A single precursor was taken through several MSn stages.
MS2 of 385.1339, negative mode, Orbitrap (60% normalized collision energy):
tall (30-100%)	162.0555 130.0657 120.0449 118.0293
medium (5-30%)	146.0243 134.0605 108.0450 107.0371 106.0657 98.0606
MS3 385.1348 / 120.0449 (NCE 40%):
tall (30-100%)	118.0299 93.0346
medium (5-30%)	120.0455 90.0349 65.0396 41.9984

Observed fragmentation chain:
C19H21N4O3S-, minus C12H15N3O2S gives C7H6NO-
How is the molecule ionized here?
[M-H]-
Formula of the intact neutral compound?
C19H22N4O3S
Structure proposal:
CC1Oc2ccccc2N(CC(=O)NC2CCN(c3nccs3)CC2)C1=O
